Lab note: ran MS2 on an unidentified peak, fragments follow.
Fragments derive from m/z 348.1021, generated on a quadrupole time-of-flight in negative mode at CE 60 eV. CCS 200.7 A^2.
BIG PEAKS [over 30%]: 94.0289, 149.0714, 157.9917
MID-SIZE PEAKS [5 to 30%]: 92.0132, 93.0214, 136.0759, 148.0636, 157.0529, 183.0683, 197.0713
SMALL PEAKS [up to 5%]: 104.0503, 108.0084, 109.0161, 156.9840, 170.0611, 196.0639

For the [M-H]- case the neutral comes to 348.1021 + 1.0073 = 349.1094 Da.
Taking C16H19N3O4S from the 88 candidates at 10 ppm (-0.7 ppm error, RDBE 9).
Interpretation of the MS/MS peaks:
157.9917 C5H4NO3S-, loss of C11H14N2O
149.0714 C8H9N2O-, loss of C8H9NO3S
136.0759 C8H10NO-, loss of C8H8N2O3S
104.0503 C7H6N-, loss of C9H12N2O4S
94.0289 C5H4NO-, loss of C11H14N2O3S
92.0132 C5H2NO-, loss of C11H16N2O3S
Matched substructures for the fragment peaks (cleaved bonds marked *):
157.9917 *Oc1ccc(S(*)(=O)=O)cn1
149.0714 *Nc1ccc(CC(N)=O)cc1
136.0759 *c1ccc(OC(C)C)nc1
104.0503 *Cc1ccc(N*)cc1
These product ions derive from NC(=O)Cc1ccc(NS(=O)(=O)c2ccc(OC(C)C)nc2)cc1, molecular formula C16H19N3O4S.
